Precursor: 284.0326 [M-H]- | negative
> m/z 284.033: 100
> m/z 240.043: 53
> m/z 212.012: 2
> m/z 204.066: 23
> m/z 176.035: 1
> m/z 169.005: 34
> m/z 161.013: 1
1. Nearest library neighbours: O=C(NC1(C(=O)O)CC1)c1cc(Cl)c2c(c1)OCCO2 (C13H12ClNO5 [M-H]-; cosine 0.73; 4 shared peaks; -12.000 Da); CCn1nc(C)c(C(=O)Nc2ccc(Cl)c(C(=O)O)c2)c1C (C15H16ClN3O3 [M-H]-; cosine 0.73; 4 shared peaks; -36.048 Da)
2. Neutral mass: 285.0404
3. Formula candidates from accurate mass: C9H14F2NO3PS (-0.5 ppm), C16H6F3NO (-1.0 ppm), C12H12ClNO5 (-1.8 ppm), C8H13F2N3O2S2 (-6.5 ppm), C8H8ClN7O3 (+7.6 ppm); 47 CHNOPSFCl formulas within 10 ppm
4. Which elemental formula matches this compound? C12H12ClNO5
5. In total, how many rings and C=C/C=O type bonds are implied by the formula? 7
6. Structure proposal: O1CCOc2c(Cl)cc(C(=O)NC(C)C(=O)O)cc21
7. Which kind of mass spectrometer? Bruker timsTOF Pro 2
8. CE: 20 eV
9. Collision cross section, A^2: 171.0
